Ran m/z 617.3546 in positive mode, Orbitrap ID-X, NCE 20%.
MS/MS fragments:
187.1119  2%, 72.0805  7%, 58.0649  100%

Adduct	[M+H]+
Formula	C32H48N4O8
Class	Phenylpropanoids and polyketides > Macrolactams
Smiles	COC1C=CC=C(C)C(=O)NC2=CC(=O)C(NCCN(C)C)=C(CC(C)CC(OC)C(O)C(C)C=C(C)C1OC(N)=O)C2=O
Name	alvespimycin
